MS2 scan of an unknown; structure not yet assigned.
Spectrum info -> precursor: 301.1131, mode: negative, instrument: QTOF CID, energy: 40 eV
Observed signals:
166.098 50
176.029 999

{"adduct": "[M-H]-", "neutral_mass": "302.1201", "precursor_ion": "C15H17N4OS-", "formula": "C15H18N4OS", "smiles": "O=C(Nc1nc(-c2ccccc2)ns1)NC1CCCCC1"}
